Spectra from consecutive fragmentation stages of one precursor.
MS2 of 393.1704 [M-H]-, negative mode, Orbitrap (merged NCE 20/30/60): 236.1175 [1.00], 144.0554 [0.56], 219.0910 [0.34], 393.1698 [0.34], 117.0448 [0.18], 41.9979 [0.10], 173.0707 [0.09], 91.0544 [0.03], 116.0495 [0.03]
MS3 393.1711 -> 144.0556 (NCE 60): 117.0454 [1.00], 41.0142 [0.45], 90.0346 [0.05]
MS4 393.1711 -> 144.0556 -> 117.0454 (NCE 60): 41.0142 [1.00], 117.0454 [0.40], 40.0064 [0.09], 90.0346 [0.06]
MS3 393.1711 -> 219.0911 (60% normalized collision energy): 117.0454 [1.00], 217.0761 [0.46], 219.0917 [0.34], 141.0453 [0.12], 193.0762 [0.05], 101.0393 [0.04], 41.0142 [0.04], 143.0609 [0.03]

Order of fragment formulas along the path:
C25H21N4O- -(C17H15NO)-> C8H6N3- -(CHN)-> C7H5N2-
C25H21N4O- -(C10H10N2O)-> C15H11N2-
Formula: C25H22N4O. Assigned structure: O=C(Cn1ccc2ccccc21)NC(Cc1ccccc1)c1nc2ccccc2[nH]1.
